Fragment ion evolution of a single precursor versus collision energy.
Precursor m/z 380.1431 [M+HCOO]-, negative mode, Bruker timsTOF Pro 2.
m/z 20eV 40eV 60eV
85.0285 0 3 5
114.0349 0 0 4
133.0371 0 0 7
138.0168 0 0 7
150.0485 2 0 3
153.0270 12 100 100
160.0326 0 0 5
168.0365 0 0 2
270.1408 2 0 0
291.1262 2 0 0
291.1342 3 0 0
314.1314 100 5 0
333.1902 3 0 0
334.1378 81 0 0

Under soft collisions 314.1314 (C17H17FN3O2-) leads; under hard collisions 153.0270 (C7H3F2N2-) leads.
Q: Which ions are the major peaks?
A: 334.1378 C17H18F2N3O2-; 314.1314 C17H17FN3O2-; 153.0270 C7H3F2N2-
Q: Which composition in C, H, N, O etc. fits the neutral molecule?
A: C17H19F2N3O2
Q: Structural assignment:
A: N#Cc1cc(F)c(N2CCC(C3OCCC3C(N)=O)CC2)c(F)c1
Q: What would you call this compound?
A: (2R,3S)-2-[1-(4-cyano-2,6-difluorophenyl)piperidin-4-yl]oxolane-3-carboxamide
